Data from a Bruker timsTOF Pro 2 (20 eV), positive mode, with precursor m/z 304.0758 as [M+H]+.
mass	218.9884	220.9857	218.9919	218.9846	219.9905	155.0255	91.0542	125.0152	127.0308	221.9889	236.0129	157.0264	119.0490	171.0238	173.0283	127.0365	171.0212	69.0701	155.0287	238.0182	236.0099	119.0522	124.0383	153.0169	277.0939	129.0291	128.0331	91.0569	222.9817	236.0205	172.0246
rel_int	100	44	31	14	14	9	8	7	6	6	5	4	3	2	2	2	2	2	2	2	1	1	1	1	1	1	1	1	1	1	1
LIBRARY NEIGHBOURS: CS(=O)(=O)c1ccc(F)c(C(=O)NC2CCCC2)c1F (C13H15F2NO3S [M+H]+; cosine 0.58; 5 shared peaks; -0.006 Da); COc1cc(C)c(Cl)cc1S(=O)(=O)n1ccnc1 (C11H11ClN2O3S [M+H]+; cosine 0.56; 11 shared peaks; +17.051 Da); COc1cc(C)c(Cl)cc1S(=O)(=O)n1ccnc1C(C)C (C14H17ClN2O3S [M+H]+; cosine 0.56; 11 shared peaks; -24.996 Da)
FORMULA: C13H18ClNO3S
GROUPS: methoxy; sulfonamide; benzene ring; aryl chloride
SMILES: COc1cc(C)c(Cl)cc1S(=O)(=O)NC1CCCC1
